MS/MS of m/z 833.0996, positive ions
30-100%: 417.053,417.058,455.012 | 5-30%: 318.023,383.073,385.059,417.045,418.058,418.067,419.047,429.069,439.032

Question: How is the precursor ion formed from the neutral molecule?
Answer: [2M+H]+
Question: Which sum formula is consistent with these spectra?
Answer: C17H15F3N2O3S2
Question: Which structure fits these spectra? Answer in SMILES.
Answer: C#CCN(CC(F)(F)F)C(=O)Cc1ccc(NS(=O)(=O)c2cccs2)cc1
Question: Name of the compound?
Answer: N-(prop-2-yn-1-yl)-2-[4-(thiophene-2-sulfonamido)phenyl]-N-(2,2,2-trifluoroethyl)acetamide
Question: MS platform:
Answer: Bruker timsTOF Pro 2
Question: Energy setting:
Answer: 40 eV
Question: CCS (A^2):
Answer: 268.1
